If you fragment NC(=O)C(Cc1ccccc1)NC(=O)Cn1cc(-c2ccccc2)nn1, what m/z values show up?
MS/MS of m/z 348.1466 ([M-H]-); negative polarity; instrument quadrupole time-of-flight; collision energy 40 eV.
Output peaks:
ProductMz  height
173.072    1.00
144.057    0.85
116.051    0.26
117.046    0.20
98.012     0.17
118.067    0.12
82.017     0.11
103.056    0.04
CCS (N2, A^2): 186.9
